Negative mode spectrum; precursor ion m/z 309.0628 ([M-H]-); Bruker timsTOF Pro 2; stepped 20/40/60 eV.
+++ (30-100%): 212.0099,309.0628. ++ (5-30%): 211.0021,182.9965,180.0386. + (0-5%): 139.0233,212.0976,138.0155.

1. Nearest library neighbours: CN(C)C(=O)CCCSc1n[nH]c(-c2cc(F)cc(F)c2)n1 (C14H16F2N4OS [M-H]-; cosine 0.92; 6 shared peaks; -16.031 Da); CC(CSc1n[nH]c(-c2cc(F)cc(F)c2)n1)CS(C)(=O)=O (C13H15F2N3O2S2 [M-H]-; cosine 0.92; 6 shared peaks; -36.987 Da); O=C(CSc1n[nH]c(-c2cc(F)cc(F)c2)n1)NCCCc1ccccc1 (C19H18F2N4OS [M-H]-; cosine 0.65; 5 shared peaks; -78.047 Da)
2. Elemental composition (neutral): C13H12F2N4OS
3. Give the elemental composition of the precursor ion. C13H11F2N4OS-
4. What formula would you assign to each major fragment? 212.0099 C8H4F2N3S-; 180.0386 C8H4F2N3-
5. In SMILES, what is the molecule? CN1CCC(Sc2n[nH]c(-c3cc(F)cc(F)c3)n2)C1=O
6. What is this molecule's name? 3-{[5-(3,5-difluorophenyl)-1H-1,2,4-triazol-3-yl]sulfanyl}-1-methylpyrrolidin-2-one
